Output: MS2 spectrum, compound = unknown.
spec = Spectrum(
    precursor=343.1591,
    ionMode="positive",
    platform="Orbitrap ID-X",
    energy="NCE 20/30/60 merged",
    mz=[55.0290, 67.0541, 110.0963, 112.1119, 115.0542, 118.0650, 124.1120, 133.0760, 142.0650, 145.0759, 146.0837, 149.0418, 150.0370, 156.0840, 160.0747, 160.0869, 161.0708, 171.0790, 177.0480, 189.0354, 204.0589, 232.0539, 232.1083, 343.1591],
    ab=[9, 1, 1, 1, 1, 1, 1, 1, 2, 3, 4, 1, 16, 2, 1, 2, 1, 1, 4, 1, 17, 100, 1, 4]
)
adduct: [M+H]+
neutral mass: 342.1514
fragments: 232.0539 C11H10N3OS+, 204.0589 C10H10N3S+, 150.0370 C8H8NS+
formula: C18H22N4OS
rdbe: 10
smiles: Cc1ccc(-n2cnnc2SCC(=O)N2CCC(C3CC3)C2)cc1
